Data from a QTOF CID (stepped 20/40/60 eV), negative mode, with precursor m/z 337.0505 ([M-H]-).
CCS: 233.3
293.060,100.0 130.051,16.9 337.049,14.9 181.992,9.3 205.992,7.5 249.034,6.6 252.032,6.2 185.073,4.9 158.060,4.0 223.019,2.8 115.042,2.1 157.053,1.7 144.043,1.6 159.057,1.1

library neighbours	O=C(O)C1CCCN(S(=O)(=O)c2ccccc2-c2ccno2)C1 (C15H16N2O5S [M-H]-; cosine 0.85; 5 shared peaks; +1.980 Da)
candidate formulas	C10H11ClN10S (+0.1 ppm), C12H14ClF3N4S (-0.6 ppm), C14H14N2O6S (+1.5 ppm), C8H13ClFN8O2P (+1.8 ppm), C16H12F2O6 (-7.2 ppm); 122 CHNOPSFCl formulas within 10 ppm
formula	C14H14N2O6S
precursor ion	C14H13N2O6S-
smiles	O=C(O)C1CN(S(=O)(=O)c2ccccc2-c2ccno2)CCO1
name	4-[2-(1,2-oxazol-5-yl)benzenesulfonyl]morpholine-2-carboxylic acid
